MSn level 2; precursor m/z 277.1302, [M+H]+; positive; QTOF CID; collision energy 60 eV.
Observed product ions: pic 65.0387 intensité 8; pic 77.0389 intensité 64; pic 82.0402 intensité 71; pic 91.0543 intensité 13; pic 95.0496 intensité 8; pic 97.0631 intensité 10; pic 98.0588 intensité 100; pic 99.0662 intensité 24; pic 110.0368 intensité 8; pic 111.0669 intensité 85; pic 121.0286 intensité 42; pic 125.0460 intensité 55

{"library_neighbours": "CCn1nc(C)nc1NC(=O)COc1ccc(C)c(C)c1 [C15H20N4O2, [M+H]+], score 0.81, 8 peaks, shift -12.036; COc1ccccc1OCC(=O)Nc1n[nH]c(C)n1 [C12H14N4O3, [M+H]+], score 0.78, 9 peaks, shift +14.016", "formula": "C13H16N4O3", "smiles": "CCOc1ccccc1OCC(=O)Nc1n[nH]c(C)n1"}
